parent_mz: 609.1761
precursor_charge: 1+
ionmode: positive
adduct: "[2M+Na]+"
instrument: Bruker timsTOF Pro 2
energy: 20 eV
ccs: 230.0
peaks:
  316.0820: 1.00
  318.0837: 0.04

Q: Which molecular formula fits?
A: C14H16ClN3O2
Q: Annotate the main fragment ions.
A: 316.0820 C14H16ClN3NaO2+
